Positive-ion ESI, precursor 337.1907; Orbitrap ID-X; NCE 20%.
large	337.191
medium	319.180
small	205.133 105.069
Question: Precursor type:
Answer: [M+H]+
Question: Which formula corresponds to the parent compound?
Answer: C21H24N2O2
Question: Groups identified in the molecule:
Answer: amide, lactam, benzene ring
Question: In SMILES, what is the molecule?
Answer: Cc1cccc(CC(=O)Nc2ccc(C)c(N3CCCCC3=O)c2)c1
